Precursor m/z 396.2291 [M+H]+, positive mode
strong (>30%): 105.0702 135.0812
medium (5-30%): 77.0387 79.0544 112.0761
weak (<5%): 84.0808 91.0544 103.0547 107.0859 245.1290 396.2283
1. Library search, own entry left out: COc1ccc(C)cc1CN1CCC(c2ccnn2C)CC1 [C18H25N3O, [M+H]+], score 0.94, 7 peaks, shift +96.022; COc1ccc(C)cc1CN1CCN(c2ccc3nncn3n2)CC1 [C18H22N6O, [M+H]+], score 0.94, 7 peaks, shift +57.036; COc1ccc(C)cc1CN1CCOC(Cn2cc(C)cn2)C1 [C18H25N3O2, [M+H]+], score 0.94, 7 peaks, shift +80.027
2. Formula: C23H29N3O3
3. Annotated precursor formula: C23H30N3O3+
4. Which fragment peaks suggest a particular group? 91.0544 = benzyl/tropylium; 84.0808 = tetrahydropyridinium (piperidine type); 77.0387 = phenyl
5. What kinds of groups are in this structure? amide; methoxy; urea; benzene ring; piperidine
6. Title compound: N4-benzyl-N1-[(2-methoxy-4-methylphenyl)methyl]piperidine-1,4-dicarboxamide
7. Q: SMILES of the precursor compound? COc1cc(C)ccc1CNC(=O)N1CCC(C(=O)NCc2ccccc2)CC1
8. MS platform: Bruker timsTOF Pro 2
9. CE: stepped 20/40/60 eV
10. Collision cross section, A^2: 197.0
